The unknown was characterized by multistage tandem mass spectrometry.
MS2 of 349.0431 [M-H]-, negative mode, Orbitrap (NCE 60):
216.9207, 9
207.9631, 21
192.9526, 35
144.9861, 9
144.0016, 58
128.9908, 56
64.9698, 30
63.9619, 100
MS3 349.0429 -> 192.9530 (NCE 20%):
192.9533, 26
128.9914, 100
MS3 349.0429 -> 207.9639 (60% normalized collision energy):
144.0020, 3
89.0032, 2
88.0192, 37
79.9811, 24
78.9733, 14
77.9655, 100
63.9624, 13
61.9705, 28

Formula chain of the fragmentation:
C13H15ClFN2O4S- -(C7H12N2O2)-> C6H3ClFO2S-
C13H15ClFN2O4S- -(C7H11NO2)-> C6H4ClFNO2S-
Formula	C13H16ClFN2O4S
Smiles	O=C(O)CN1CCC(NS(=O)(=O)c2cc(F)cc(Cl)c2)CC1
